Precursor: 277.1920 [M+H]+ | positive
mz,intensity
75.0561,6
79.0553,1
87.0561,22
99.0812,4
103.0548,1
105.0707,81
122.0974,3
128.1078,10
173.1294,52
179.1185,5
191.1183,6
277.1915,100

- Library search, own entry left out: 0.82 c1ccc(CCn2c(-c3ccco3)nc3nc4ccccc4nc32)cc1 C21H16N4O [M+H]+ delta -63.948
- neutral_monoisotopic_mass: 276.1838
- Which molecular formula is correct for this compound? C16H24N2O2
- Interpreted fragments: 191.1183 C11H15N2O+, 173.1294 C8H17N2O2+, 128.1078 C7H14NO+, 105.0707 C8H9+, 75.0561 C2H7N2O+
- What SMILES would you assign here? CC(NC(=O)CNC(C)C1CCOC1)c1ccccc1
- MS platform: Bruker timsTOF Pro 2
- Which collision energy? 20 eV
- CCS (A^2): 171.9
